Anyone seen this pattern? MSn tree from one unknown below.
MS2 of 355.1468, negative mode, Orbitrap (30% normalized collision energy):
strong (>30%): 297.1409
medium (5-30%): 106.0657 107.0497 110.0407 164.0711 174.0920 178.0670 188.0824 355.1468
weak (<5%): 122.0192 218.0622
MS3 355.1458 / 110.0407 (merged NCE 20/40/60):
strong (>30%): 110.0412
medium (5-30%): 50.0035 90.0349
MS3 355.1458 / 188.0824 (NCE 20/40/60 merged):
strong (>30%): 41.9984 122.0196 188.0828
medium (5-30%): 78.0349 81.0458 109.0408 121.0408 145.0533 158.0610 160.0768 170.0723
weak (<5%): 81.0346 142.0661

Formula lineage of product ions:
C20H20FN2O3-, minus C14H15NO3 gives C6H5FN-
Q: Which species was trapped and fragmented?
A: [M-H]-
Q: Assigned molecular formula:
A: C20H21FN2O3
Q: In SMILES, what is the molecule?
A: Cc1ccc(OCC(=O)NCC2CC(=O)N(c3ccc(F)cc3)C2)cc1
